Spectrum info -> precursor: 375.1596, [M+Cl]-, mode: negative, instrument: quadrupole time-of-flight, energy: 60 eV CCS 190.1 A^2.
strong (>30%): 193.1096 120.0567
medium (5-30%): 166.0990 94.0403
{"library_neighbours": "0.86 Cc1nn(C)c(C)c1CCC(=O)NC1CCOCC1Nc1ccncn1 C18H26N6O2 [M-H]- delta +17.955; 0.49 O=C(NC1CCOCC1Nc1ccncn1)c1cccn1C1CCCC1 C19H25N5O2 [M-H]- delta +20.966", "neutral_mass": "340.1899", "formula": "C19H24N4O2", "fragments": "193.1096 C9H13N4O-; 166.0990 C8H12N3O-; 120.0567 C6H6N3-; 94.0403 C4H4N3-", "smiles": "N(c1ccncn1)C1COCCC1NC(=O)CCc1ccccc1C", "name": "3-(2-methylphenyl)-N-[(3S,4S)-3-[(pyrimidin-4-yl)amino]oxan-4-yl]propanamide"}
